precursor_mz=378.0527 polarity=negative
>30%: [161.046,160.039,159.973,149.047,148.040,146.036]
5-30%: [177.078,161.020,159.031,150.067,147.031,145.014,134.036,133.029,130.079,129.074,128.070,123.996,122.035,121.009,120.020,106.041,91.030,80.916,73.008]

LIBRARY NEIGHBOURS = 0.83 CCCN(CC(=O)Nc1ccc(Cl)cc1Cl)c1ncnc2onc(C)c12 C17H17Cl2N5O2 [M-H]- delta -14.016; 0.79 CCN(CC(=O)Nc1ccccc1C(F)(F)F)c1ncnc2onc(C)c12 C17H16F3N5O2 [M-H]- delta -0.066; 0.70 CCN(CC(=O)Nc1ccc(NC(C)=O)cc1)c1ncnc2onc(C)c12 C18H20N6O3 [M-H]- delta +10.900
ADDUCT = [M-H]-
FORMULA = C16H15Cl2N5O2
FRAGMENTS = 161.046 C7H5N4O-; 159.973 C6H4Cl2N-; 149.047 C6H5N4O-; 146.036 C7H4N3O-; 145.014 C6HN4O-
GROUPS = amide, benzene ring, pyrimidine, aryl chloride
SMILES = CCN(CC(=O)Nc1c(Cl)cccc1Cl)c1ncnc2onc(C)c12
INSTRUMENT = Bruker timsTOF Pro 2
COLLISION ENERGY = 60 eV
CCS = 179.9
